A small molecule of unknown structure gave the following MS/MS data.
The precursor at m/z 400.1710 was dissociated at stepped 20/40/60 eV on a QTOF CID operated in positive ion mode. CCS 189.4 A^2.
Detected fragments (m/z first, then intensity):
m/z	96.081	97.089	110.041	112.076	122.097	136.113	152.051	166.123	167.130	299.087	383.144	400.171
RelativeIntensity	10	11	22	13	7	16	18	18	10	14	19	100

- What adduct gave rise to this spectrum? [M+H]+
- Provide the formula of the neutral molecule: C18H26FN3O4S
- Suggested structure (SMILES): CC(=O)Nc1cc(S(=O)(=O)N2CCCCC2C2CC(N)CCO2)ccc1F
- Chemical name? N-(5-{[2-(4-aminooxan-2-yl)piperidin-1-yl]sulfonyl}-2-fluorophenyl)acetamide
